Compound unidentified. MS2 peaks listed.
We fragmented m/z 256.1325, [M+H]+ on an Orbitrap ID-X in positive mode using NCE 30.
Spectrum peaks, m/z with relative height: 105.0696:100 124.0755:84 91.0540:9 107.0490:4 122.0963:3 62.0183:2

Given [M+H]+, one obtains M = 256.1325 - 1.0073 = 255.1252 Da.
Within 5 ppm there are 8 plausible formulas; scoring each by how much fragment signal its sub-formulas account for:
C11H18ClN5 +0.6 ppm, 56%
C6H15F2N7O2 -1.2 ppm, 99%
C16H17NO2 -2.8 ppm, 99%
C7H19FN5O2P -3.2 ppm, 51%
C9H14FN7O +3.3 ppm, 99%
Coverage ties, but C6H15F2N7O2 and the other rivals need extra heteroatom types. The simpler C16H17NO2 is right (-2.8 ppm; RDBE 9).
Top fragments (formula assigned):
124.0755 C7H10NO+, loss of C9H8O
122.0963 C8H12N+, loss of C8H6O2
107.0490 C7H7O+, loss of C9H11NO
105.0696 C8H9+, loss of C8H9NO2
91.0540 C7H7+, loss of C9H11NO2; benzyl/tropylium
Portions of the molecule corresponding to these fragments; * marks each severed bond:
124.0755 *Nc1cc(C)ccc1O
107.0490 *c1cc(C)ccc1O
105.0696 *CCc1ccccc1
91.0540 *Cc1ccccc1
Compound: Cc1ccc(O)c(NC(=O)CCc2ccccc2)c1; Formula: C16H17NO2
